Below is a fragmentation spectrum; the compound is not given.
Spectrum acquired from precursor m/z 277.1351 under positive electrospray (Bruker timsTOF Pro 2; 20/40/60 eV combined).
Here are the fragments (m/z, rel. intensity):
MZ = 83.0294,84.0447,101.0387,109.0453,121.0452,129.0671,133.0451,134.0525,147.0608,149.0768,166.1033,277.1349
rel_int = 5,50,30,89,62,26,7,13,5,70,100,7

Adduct [M+H]+ -> M = 277.1351 - 1.0073 = 276.1278 Da
18 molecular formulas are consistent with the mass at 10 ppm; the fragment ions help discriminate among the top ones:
C6H19F2N6O2P +1.1 ppm, 73%
C15H17FN2O2 +1.5 ppm, 94%
C12H18F2N2O3 -2.6 ppm, 53%
C10H18ClFN6 +4.6 ppm, 42%
C8H14F2N8O +7.1 ppm, 88%
The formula C15H17FN2O2 best accounts for the observed fragments, at +1.5 ppm and RDBE 8.
Proposed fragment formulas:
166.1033 C10H13FN+, loss of C5H5NO2
149.0768 C10H10F+, loss of C5H8N2O2
134.0525 C9H7F+, loss of C6H11N2O2
133.0451 C9H6F+, loss of C6H12N2O2
129.0671 C5H9N2O2+, loss of C10H9F
121.0452 C8H6F+, loss of C7H12N2O2
109.0453 C7H6F+, loss of C8H12N2O2; fluorobenzyl
101.0387 C8H5+, loss of C7H13FN2O2
84.0447 C4H6NO+, loss of C11H12FNO
Which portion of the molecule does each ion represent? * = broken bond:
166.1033 *NCC1(c2ccc(F)cc2)CC1
149.0768 *CC1(c2ccc(F)cc2)CC1
134.0525 *C1(c2ccc(F)cc2)CC1
133.0451 *C1(c2ccc(F)cc2)CC1
So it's O=C1CCC(C(=O)NCC2(c3ccc(F)cc3)CC2)N1, which fits C15H17FN2O2.
